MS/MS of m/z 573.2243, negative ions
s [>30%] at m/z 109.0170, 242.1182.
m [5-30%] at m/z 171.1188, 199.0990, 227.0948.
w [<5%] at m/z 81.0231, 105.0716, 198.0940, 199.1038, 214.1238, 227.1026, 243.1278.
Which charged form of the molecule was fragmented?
[2M-H]-
Monoisotopic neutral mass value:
287.1158
Formula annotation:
C16H17NO4
Assign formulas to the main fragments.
242.1182 C15H16NO2-; 198.0940 C13H12NO-; 109.0170 C5H3NO2-
Annotated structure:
Cc1cccc(C(C)(C)NC(=O)c2cc(C(=O)O)co2)c1
Record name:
5-{[2-(3-methylphenyl)propan-2-yl]carbamoyl}furan-3-carboxylic acid
Instrument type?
Bruker timsTOF Pro 2
Energy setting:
60 eV
Collision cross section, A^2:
252.4
